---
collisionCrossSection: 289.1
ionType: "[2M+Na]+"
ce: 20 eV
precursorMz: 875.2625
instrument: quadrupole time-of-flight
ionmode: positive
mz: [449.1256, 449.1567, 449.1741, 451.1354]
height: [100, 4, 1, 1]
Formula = C21H22N4O4S
Precursor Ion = C42H44N8NaO8S2+
